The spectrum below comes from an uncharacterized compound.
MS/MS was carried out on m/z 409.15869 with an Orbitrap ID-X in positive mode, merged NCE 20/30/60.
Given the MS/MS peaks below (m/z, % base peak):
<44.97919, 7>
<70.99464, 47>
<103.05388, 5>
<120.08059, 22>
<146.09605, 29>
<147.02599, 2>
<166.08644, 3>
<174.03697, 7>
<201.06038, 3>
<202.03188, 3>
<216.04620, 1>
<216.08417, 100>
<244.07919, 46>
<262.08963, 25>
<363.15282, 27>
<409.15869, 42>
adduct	[M+H]+
formula	C23H24N2O3S
smiles	CC(C)c1ccc(-c2nc(CC(=O)NC(Cc3ccccc3)C(=O)O)cs2)cc1
